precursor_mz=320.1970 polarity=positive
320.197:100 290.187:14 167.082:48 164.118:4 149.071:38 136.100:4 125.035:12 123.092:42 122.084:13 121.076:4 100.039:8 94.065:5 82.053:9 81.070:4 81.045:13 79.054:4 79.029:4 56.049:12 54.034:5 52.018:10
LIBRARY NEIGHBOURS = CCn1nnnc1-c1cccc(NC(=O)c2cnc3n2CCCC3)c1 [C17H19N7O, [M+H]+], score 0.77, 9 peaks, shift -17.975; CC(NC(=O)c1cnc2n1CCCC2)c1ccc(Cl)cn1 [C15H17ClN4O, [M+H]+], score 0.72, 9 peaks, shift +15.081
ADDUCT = [M+H]+
FORMULA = C17H25N3O3
NEUTRAL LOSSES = CH2O (formaldehyde) to 290.187
SMILES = O=C(c1cnc2n1CCCC2)N1CCOC2(CCOCC2)CC1
INSTRUMENT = Orbitrap ID-X, MSn scans merged into one pseudo-MS2
COLLISION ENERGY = merged NCE 20/40/60/75
